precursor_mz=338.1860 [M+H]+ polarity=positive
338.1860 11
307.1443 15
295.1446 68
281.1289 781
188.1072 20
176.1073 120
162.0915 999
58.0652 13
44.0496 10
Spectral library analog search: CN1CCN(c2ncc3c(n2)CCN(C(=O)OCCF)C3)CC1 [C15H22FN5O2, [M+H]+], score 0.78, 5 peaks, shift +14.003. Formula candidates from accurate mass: C10H21F2N9O2 (+0.3 ppm), C20H23N3O2 (-0.9 ppm), C11H25FN7O2P (-1.2 ppm), C13H23N9S (-2.9 ppm), C15H26F3N3S (-3.6 ppm); 14 CHNOPSFCl formulas within 5 ppm. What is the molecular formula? C20H23N3O2. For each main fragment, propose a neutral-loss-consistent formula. 295.1446 C18H19N2O2+, 281.1289 C17H17N2O2+, 176.1073 C11H14NO+, 162.0915 C10H12NO+. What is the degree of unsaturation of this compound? 11. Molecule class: Pyrroloindoles. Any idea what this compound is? Phenserine. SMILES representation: CN1CCC2(C)c3cc(OC(=O)Nc4ccccc4)ccc3N(C)C12. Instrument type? Orbitrap ID-X. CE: NCE 20%.
